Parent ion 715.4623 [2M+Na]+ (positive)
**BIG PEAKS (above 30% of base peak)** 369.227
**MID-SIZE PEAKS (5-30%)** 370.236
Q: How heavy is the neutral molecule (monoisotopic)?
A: 346.2369
Q: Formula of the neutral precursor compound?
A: C19H30N4O2
Q: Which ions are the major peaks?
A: 369.227 C19H30N4NaO2+
Q: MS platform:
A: Bruker timsTOF Pro 2
Q: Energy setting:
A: 60 eV
Q: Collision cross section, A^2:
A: 257.4
